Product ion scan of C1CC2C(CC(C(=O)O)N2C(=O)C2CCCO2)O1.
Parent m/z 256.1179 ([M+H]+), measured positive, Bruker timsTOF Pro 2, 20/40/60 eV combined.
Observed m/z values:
mass/charge:
112.076, 210.113, 158.082, 256.119, 94.066, 71.050, 182.118, 228.124
int:
100, 83, 50, 47, 27, 16, 7, 4
annotation:
C6H10NO+, C11H16NO3+, C7H12NO3+, C12H18NO5+, C6H8N+, C4H7O+, C10H16NO2+, C11H18NO4+
CCS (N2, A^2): 151.1
